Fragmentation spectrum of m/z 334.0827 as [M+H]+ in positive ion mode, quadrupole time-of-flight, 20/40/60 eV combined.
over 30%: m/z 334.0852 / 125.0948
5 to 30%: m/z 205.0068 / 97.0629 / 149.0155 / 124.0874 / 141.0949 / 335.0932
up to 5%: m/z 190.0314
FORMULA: C13H14F3N3O2S
SMILES: CCn1c(C)nnc1CS(=O)(=O)c1cccc(C(F)(F)F)c1
